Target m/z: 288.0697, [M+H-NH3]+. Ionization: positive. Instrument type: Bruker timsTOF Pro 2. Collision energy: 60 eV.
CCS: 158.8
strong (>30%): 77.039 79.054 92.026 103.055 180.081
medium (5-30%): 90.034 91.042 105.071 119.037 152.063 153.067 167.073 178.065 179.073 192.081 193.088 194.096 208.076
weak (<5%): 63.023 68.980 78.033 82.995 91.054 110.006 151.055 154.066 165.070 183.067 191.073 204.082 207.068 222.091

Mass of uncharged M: 304.0882. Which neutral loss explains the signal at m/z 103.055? C7H7NO3S. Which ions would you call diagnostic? 77.039 = phenyl. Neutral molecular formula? C15H16N2O3S. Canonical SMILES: c1(NS(=O)(=O)c2cc(C)ccc2C)ccccc1C(N)=O.
